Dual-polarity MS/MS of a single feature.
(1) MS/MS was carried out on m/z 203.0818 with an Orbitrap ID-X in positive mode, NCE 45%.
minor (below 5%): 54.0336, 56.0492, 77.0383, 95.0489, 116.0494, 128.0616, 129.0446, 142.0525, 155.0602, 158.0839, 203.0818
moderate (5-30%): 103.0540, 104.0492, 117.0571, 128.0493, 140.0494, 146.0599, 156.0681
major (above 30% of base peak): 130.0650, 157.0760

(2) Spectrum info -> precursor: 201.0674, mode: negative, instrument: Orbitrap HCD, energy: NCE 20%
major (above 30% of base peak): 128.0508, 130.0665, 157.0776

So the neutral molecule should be 202.0745 from 203.0818 as [M+H]+, 202.0747 from 201.0674 as [M-H]-.
Determine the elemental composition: C11H10N2O2
Base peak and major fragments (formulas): from the [M-H]- precursor, 157.0776 C10H9N2-, 128.0508 C9H6N-
Enter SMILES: O=C(O)Cc1cnn(-c2ccccc2)c1
